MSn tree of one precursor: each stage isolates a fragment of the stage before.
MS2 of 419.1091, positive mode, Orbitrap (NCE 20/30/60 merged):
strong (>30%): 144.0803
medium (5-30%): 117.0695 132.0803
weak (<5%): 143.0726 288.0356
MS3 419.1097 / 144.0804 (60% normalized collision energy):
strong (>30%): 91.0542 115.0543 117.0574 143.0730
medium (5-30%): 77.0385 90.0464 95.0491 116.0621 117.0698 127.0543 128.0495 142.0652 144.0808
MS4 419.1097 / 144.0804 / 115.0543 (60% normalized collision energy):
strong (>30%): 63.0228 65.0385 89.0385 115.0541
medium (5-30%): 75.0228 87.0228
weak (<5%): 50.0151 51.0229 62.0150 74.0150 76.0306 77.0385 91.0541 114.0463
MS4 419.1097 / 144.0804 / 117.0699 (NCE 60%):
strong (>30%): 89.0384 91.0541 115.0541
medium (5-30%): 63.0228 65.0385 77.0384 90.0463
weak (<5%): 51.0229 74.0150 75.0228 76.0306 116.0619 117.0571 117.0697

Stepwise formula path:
C20H23N2O4S2+, minus C10H13NO4S2 gives C10H10N+, minus CH3N gives C9H7+
C20H23N2O4S2+, minus C10H13NO4S2 gives C10H10N+, minus CHN gives C9H9+
1. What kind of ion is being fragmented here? [M+H]+
2. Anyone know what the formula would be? C20H22N2O4S2
3. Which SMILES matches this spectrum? O=S1(=O)CC(NCCc2c[nH]c3ccccc23)C(S(=O)(=O)c2ccccc2)C1
